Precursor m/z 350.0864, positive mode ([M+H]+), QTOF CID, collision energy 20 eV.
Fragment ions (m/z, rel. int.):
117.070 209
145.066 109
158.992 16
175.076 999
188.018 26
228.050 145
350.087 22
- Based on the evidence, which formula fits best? C17H16FNO4S
- Suggested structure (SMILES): O=S(=O)(c1cccc(F)c1)N1CCCC1c1ccc2c(c1)OCO2
